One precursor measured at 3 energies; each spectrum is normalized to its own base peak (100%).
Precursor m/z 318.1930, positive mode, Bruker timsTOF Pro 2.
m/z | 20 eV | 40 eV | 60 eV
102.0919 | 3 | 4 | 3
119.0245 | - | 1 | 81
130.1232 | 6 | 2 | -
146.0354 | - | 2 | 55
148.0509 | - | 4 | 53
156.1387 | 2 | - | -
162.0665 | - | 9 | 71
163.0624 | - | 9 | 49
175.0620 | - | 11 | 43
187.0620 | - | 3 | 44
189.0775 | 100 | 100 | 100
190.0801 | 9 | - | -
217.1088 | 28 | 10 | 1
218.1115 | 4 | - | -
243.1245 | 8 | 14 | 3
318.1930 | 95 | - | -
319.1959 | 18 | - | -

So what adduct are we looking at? [M+H]+. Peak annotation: 243.1245 C13H15N4O+; 217.1088 C11H13N4O+; 189.0775 C9H9N4O+; 187.0620 C9H7N4O+; 175.0620 C8H7N4O+; 163.0624 C7H7N4O+; 148.0509 C7H6N3O+; 146.0354 C7H4N3O+. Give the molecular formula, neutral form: C16H23N5O2. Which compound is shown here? 8-[3-ethyl-4-(2-methoxyethyl)piperazin-1-yl]-3H,4H-pyrido[3,4-d]pyrimidin-4-one. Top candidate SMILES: CCC1CN(c2nccc3c(=O)[nH]cnc23)CCN1CCOC.
